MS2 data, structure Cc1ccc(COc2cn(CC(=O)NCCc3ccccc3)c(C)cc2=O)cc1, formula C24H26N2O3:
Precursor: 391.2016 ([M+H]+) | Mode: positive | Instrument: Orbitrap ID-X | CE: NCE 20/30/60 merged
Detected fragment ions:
   ProductMz    rel. int.          Ion
     79.0540            5        C6H7+
    103.0540            3        C8H7+
    105.0696          100        C8H9+
    117.0697            2
    126.0547           19     C6H8NO2+
    149.0232            3      C8H5O3+
    166.0497            6     C8H8NO3+
    287.1398           62  C16H19N2O3+
    391.2022           31  C24H27N2O3+
